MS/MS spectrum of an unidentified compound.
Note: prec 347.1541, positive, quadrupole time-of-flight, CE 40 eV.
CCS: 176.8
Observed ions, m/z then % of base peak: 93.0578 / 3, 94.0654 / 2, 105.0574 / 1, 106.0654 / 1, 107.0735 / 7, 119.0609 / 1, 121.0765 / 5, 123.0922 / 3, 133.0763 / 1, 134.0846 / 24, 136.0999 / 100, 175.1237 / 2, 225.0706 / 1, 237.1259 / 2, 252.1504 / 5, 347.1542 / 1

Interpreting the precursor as [M+H]+ gives M = 347.1541 - 1.0073, i.e. 346.1468 Da.
Exam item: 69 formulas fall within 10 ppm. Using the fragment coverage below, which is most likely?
C17H19F5N2 0.0 ppm, 100%
C15H16F2N8 +0.6 ppm, 100%
C17H22N4O2S +1.4 ppm, 100%
C12H17F3N8O -2.7 ppm, 100%
The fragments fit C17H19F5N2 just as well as C17H22N4O2S, but the true formula is C17H22N4O2S (+1.4 ppm, RDBE 9).
My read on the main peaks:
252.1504 C16H18N3+, loss of CH5NO2S
136.0999 C8H12N2+, loss of C9H11N2O2S
134.0846 C8H10N2+, loss of C9H13N2O2S
121.0765 C7H9N2+, loss of C10H14N2O2S
93.0578 C6H7N+, loss of C11H16N3O2S
Likely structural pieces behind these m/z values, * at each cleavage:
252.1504 *c1ccc2c(c1)N(Cc1ccnc(N(C)C)c1)CC2
136.0999 *Cc1ccnc(N(C)C)c1
134.0846 *Cc1ccnc(N(C)C)c1
121.0765 *c1ccnc(N(C)C)c1
What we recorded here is 1-{[2-(dimethylamino)pyridin-4-yl]methyl}-N-methyl-2,3-dihydro-1H-indole-6-sulfonamide, with formula C17H22N4O2S and SMILES CNS(=O)(=O)c1ccc2c(c1)N(Cc1ccnc(N(C)C)c1)CC2.
